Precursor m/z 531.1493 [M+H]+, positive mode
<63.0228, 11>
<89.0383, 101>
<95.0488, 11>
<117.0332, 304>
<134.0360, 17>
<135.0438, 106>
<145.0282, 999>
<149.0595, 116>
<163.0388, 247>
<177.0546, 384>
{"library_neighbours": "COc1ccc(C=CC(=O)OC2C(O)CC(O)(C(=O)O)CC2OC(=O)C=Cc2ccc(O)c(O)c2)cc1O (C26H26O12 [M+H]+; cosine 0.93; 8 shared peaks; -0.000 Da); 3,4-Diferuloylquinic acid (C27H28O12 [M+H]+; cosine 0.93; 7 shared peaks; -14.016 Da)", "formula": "C26H26O12", "precursor_ion": "C26H27O12+", "fragments": "177.0546 C10H9O3+; 163.0388 C9H7O3+; 149.0595 C9H9O2+; 145.0282 C9H5O2+; 117.0332 C8H5O+", "np_class": "Shikimates and Phenylpropanoids; Phenylpropanoids (C6-C3); Cinnamic acids and derivatives", "groups": "carboxylic acid, ester, phenol, alcohol, methoxy, benzene ring", "name": "4-Caffeoyl-5-feruloylquinic acid", "smiles": "COc1cc(C=CC(=O)OC2CC(O)(C(=O)O)CC(O)C2OC(=O)C=Cc2ccc(O)c(O)c2)ccc1O", "reported_from": "Coffea canephora", "instrument": "Orbitrap ID-X", "collision_energy": "60% (normalized)"}
